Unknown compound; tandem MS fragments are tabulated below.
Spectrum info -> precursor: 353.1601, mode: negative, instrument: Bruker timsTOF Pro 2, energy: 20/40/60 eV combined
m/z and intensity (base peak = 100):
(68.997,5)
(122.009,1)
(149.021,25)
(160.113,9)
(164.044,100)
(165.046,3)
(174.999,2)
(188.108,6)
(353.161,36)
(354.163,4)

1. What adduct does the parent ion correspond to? [M-H]-
2. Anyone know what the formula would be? C17H21F3N4O
3. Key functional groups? urea; benzene ring; pyrazole; trifluoromethyl
4. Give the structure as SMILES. CC(C)Cc1ccccc1CNC(=O)Nc1cn(C)nc1C(F)(F)F
5. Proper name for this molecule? 3-[1-methyl-3-(trifluoromethyl)-1H-pyrazol-4-yl]-1-{[2-(2-methylpropyl)phenyl]methyl}urea
